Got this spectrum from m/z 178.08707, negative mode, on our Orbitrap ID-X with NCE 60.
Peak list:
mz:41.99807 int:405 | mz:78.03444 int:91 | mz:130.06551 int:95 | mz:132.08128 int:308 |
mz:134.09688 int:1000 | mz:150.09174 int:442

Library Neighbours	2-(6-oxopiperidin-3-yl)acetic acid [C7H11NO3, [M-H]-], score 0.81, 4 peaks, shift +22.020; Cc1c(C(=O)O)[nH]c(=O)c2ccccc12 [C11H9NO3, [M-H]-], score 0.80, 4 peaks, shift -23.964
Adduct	[M-H]-
Formula	C10H13NO2
Precursor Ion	C10H12NO2-
Fragments	150.09174 C9H12NO-; 134.09688 C9H12N-; 132.08128 C9H10N-
Smiles	N#CC1(C(=O)O)CC2CCC1CC2
